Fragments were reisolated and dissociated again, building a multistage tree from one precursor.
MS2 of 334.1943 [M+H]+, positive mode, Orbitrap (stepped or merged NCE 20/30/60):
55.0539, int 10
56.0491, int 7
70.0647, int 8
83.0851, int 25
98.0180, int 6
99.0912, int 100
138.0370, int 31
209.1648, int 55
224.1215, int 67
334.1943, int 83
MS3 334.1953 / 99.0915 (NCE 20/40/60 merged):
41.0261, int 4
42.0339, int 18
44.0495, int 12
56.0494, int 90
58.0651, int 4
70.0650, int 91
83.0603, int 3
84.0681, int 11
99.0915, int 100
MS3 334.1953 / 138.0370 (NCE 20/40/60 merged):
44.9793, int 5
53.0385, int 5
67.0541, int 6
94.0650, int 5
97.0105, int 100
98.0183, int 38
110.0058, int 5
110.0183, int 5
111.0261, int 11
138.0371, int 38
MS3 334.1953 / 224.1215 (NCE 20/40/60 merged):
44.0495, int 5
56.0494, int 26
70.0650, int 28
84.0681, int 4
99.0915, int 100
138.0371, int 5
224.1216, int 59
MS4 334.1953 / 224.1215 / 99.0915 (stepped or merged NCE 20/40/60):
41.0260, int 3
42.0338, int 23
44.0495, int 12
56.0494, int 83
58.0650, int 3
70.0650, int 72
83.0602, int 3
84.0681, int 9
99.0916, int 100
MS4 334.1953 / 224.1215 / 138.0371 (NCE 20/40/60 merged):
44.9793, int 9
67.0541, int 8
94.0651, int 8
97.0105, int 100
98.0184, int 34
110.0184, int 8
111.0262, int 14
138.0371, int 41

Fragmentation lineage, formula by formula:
C18H28N3OS+, minus C13H17NOS gives C5H11N2+
C18H28N3OS+, minus C11H20N2O gives C7H8NS+
C18H28N3OS+, minus C7H10O gives C11H18N3S+, minus C6H7NS gives C5H11N2+
C18H28N3OS+, minus C7H10O gives C11H18N3S+, minus C4H10N2 gives C7H8NS+
Formula: C18H27N3OS
Molecular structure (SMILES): O=C(CC1CCCC1)N1CCN(Cc2nc(C3CC3)cs2)CC1
